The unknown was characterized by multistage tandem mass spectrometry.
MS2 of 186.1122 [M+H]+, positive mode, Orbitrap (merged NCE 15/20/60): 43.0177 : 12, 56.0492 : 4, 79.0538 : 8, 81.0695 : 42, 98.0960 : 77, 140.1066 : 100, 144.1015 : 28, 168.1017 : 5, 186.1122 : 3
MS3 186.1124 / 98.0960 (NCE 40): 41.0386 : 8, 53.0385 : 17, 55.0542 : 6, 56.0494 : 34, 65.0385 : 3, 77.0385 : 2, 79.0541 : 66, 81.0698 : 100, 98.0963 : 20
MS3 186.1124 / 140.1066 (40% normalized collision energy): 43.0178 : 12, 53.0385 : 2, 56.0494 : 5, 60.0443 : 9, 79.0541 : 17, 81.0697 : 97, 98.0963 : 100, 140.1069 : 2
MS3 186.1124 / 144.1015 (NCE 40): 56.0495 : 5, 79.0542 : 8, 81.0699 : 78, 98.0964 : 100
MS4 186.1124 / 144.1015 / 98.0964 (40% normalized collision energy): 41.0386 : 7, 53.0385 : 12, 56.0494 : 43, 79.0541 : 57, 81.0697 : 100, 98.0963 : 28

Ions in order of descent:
C9H16NO3+, minus C3H4O3 gives C6H12N+
C9H16NO3+, minus CH2O2 gives C8H14NO+
C9H16NO3+, minus C2H2O gives C7H14NO2+, minus CH2O2 gives C6H12N+
- Formula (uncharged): C9H15NO3
- Inferred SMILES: CC(=O)NC(C(=O)O)C1CCCC1
- Name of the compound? 2-acetamido-2-cyclopentylacetic acid
